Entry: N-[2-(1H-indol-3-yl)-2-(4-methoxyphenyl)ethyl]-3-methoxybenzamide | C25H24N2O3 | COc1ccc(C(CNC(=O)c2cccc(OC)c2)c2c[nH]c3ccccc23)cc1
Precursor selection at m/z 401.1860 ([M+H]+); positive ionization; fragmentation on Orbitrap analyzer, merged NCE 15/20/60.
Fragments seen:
284.1278(100%) C17H18NO3+, 135.0436(91%) C8H7O2+, 125.0592(33%), 95.0487(8%) C6H7O+, 107.0487(8%) C7H7O+, 293.1282(4%) C18H17N2O2+, 105.0443(3%), 92.0253(3%) C6H4O+, 267.1010(3%) C17H15O3+, 79.0538(2%) C6H7+, 77.0382(2%) C6H5+
